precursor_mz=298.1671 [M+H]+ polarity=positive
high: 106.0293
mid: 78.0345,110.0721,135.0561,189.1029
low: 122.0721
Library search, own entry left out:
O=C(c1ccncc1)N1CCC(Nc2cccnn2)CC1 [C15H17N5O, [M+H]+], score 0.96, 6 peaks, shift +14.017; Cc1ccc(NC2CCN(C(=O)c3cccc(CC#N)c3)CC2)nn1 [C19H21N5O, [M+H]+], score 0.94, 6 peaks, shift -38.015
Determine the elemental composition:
C16H19N5O
Which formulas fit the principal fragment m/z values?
189.1029 C11H13N2O+; 135.0561 C7H7N2O+; 110.0721 C5H8N3+; 106.0293 C6H4NO+; 78.0345 C5H4N+
Mass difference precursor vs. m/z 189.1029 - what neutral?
C5H7N3
SMILES:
Cc1ccc(NC2CCN(C(=O)c3ccncc3)CC2)nn1
Which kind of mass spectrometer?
Bruker timsTOF Pro 2
Collision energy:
40 eV
CCS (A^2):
172.7
